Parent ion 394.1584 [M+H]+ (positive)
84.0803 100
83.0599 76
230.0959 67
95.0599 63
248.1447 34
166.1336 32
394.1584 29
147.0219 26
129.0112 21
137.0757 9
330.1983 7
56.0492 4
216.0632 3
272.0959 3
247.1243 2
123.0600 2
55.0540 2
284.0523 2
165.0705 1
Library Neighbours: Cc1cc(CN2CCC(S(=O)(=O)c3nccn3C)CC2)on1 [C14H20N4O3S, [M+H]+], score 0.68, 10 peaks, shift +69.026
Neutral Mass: 393.1522
Candidate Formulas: C20H17F2N7 (-0.6 ppm), C17H26F3N3S2 (-2.3 ppm), C19H24FN3O3S (-2.8 ppm), C13H24ClN7O5 (-4.1 ppm); 59 CHNOPSFCl formulas within 5 ppm
Formula: C19H24FN3O3S
Rdbe: 9
Smiles: Cc1cc(CCC(=O)N2CCC(S(=O)(=O)c3nccn3C)CC2)ccc1F
Instrument: Orbitrap ID-X
Collision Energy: NCE 30%
